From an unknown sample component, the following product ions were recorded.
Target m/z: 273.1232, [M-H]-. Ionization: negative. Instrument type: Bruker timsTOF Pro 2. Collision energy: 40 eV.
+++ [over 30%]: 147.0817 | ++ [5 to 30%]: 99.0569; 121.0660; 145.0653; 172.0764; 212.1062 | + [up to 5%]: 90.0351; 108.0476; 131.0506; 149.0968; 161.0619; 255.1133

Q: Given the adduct [M-H]-, what is the neutral mass? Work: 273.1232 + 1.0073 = 274.1305 Da.
19 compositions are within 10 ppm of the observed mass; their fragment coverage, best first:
C8H15FN8O2 +1.0 ppm, 100%
C9H19N6O2P -0.9 ppm, 98%
C15H18N2O3 -4.6 ppm, 98%
C11H14N8O +5.2 ppm, 93%
C8H18N8OS -7.1 ppm, 89%
Tied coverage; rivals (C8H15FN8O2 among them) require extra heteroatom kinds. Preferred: C15H18N2O3, -4.6 ppm, RDBE 8.
Peak-by-peak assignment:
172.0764 C11H10NO-, loss of C4H7NO2
147.0817 C10H11O-, loss of C5H6N2O2
145.0653 C10H9O-, loss of C5H8N2O2
121.0660 C8H9O-, loss of C7H8N2O2
99.0569 C4H7N2O-, loss of C11H10O2
These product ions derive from Cc1cc2c(cc1C)C(C(=O)NC1(C(N)=O)CC1)CO2, molecular formula C15H18N2O3.
WARNING: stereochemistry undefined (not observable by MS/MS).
